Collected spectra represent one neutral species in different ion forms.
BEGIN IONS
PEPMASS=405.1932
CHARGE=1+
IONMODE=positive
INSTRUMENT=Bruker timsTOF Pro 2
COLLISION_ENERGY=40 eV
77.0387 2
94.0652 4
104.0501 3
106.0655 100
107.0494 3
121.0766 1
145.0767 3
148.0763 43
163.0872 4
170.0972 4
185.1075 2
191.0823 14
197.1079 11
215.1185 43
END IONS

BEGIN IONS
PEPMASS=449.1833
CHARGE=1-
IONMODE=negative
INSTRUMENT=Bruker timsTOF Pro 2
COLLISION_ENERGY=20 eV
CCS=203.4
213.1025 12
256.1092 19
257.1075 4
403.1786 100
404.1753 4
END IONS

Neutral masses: 404.1859 from 405.1932 as [M+H]+, 404.1851 from 449.1833 as [M+HCOO]-.
Write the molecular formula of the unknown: C23H24N4O3. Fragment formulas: from the [M+HCOO]- precursor, 403.1786 C23H23N4O3-; 256.1092 C14H14N3O2-; 213.1025 C13H13N2O-. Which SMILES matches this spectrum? CC(=O)Nc1ccc(CNC(=O)C2CCOC2c2cnn(-c3ccccc3)c2)cc1.
